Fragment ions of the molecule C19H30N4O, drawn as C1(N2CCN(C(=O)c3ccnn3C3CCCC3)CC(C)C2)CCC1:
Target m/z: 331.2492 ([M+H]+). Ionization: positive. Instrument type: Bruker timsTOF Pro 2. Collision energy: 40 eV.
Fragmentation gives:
mz:95.024 int:100 (C4H3N2O+) / mz:163.087 int:39 (C9H11N2O+) / mz:166.098 int:16 (C8H12N3O+) / mz:149.071 int:13 (C8H9N2O+) / mz:234.161 int:7 (C13H20N3O+) / mz:331.250 int:7 (C19H31N4O+) / mz:124.051 int:6 (C5H6N3O+) / mz:220.145 int:6 (C12H18N3O+)
Ion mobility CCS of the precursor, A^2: 180.1
